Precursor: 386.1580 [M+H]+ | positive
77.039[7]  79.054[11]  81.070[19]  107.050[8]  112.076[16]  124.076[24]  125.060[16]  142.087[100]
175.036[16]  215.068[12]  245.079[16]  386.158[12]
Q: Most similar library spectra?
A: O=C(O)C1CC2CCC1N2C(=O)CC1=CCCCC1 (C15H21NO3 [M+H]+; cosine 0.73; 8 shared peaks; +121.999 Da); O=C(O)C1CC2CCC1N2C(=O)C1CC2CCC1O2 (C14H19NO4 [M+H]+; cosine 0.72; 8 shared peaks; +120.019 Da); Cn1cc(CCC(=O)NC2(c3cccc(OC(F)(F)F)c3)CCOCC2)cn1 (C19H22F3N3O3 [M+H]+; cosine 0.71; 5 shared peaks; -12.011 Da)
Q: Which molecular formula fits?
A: C19H22F3NO4
Q: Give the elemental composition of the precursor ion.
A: C19H23F3NO4+
Q: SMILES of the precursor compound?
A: O=C(NC1(c2cccc(OC(F)(F)F)c2)CCOCC1)C1CC12CCOC2
Q: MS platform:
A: Bruker timsTOF Pro 2
Q: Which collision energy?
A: 20/40/60 eV combined
Q: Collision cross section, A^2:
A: 184.6
